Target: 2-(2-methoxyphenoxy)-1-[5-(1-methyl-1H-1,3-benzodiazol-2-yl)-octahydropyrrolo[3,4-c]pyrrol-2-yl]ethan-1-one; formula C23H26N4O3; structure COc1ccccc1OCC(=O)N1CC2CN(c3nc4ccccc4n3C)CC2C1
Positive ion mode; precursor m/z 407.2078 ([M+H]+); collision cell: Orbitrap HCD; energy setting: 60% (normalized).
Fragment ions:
strong (>30%): 241.1447 160.0867 148.0867 94.0649
medium (5-30%): 243.1604 198.1023 186.1024 184.0868 174.1025 173.0946 161.0945 158.0710 147.0787 146.0836 146.0710 145.0759 133.0758 132.0680
weak (<5%): 212.1182 200.1182
